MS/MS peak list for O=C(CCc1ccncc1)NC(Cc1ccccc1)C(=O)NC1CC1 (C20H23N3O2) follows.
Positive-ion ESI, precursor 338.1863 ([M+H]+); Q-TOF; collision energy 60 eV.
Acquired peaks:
strong (>30%): 106.065 [C7H8N+] 120.081 [C8H10N+]
medium (5-30%): 77.039 [C6H5+] 78.034 [C5H4N+] 79.055 [C6H7+] 93.070 [C7H9+] 103.054 [C8H7+] 134.060 [C8H8NO+]
weak (<5%): 80.050 [C5H6N+] 91.054 [C7H7+]
CCS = 181.7
